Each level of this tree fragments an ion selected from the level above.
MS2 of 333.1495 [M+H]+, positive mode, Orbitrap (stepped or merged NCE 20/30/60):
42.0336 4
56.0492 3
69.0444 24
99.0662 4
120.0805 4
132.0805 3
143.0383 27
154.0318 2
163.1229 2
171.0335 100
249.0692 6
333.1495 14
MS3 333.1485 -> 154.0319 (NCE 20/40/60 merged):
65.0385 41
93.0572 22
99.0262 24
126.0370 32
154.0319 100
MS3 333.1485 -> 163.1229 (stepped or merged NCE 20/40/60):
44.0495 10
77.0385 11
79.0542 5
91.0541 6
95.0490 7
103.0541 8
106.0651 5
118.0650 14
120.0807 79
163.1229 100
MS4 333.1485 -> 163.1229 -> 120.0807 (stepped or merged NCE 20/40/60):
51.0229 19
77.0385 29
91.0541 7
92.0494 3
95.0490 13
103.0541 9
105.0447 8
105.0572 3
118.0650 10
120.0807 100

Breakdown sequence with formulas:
C15H21N6OS+ -(C5H6N4OS)-> C10H15N2+ -(C2H5N)-> C8H10N+
1. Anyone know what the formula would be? C15H20N6OS
2. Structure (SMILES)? Cc1nnc(SCC(=O)N2CCN(c3ccccc3)CC2)n1N
